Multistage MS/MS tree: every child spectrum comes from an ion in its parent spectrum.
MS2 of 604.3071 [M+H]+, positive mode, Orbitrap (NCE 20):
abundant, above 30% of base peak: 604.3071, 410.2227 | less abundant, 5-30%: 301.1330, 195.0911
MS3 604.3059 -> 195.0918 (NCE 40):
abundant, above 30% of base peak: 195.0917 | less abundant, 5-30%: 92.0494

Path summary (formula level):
C40H38N5O+ -(C27H27N3O)-> C13H11N2+
FORMULA: C40H37N5O
CLASS: Benzimidazoles / Phenylbenzimidazoles
SMILES: c1ccc(Cn2c(-c3ccc(OCC(C4CCNCC4)n4c(-c5ccccc5)nc5ccccc54)cc3)nc3ccccc32)cc1
NAME: Deltarasin
